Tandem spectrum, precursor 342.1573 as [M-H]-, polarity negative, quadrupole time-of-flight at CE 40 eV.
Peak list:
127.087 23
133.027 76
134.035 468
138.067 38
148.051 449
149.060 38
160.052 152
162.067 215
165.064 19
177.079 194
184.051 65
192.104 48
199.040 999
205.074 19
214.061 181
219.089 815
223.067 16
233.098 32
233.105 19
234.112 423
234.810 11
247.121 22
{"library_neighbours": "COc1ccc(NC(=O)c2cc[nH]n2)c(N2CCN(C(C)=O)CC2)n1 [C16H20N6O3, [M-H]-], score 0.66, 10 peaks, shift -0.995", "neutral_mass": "343.1644", "candidate_formulas": "C17H21N5O3 (+0.4 ppm), C12H22ClN9O (+2.9 ppm), C15H26N3O4P (-4.4 ppm), C13H25N7S2 (+9.6 ppm); 41 CHNOPSFCl formulas within 10 ppm", "formula": "C17H21N5O3", "name": "N-[2-(4-acetylpiperazin-1-yl)-6-methoxypyridin-3-yl]-1H-pyrrole-2-carboxamide", "smiles": "COc1ccc(NC(=O)c2ccc[nH]2)c(N2CCN(C(C)=O)CC2)n1"}
